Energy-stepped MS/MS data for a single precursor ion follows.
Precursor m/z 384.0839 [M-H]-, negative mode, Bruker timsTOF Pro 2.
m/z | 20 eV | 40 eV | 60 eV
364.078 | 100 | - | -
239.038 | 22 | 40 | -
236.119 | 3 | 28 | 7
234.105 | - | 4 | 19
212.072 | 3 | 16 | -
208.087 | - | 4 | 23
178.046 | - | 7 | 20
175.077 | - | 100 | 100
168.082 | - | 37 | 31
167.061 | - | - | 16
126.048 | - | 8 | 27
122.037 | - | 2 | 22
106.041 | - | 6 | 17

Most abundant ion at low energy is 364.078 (C16H15FN3O4S-); at high energy it is 175.077 (C11H11O2-).
- Fragment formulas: 364.078 C16H15FN3O4S-, 239.038 C11H11O4S-, 175.077 C11H11O2-, 106.041 C5H4N3-
- Neutral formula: C16H17F2N3O4S
- Structure, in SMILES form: Cc1[nH]nc(C(F)F)c1NS(=O)(=O)c1cc(C(=O)O)cc2c1CCCC2
- Name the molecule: 4-{[3-(difluoromethyl)-5-methyl-1H-pyrazol-4-yl]sulfamoyl}-5,6,7,8-tetrahydronaphthalene-2-carboxylic acid
